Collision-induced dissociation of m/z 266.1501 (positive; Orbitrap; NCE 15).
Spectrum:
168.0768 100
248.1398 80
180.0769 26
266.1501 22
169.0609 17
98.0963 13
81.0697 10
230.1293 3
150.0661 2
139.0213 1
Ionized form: [M+H]+. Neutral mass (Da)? 265.1426. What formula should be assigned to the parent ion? C13H20N3O3+. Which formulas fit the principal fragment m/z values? 248.1398 C13H18N3O2+, 180.0769 C8H10N3O2+, 168.0768 C7H10N3O2+. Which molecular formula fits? C13H19N3O3. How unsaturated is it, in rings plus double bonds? 6. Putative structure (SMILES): Cc1n[nH]c(=O)c(C(=O)NCC2CCCC2O)c1C.
